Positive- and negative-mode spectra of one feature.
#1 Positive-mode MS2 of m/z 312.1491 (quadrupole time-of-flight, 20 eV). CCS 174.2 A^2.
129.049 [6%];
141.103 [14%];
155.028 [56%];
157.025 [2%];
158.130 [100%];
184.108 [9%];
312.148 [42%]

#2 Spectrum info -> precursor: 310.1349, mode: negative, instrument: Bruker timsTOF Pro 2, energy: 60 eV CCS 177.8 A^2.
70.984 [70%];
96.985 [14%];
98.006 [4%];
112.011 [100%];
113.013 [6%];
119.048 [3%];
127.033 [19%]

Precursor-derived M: 311.1418 from 312.1491 as [M+H]+, 311.1422 from 310.1349 as [M-H]-.
1. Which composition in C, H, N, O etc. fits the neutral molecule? C13H21N5O2S
2. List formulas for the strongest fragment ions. from the [M+H]+ precursor, 184.108 C8H14N3O2+, 158.130 C7H16N3O+, 155.028 C6H7N2OS+, 141.103 C7H13N2O+, 129.049 C5H9N2S+
3. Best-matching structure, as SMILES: CNc1snc(C)c1C(=O)NC1CCN(CC(N)=O)CC1
